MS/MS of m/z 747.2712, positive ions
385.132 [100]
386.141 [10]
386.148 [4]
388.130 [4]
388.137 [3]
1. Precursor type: [2M+Na]+
2. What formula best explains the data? C17H22N4O3S
3. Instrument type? Bruker timsTOF Pro 2
4. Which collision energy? 20/40/60 eV combined
5. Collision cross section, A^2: 251.8
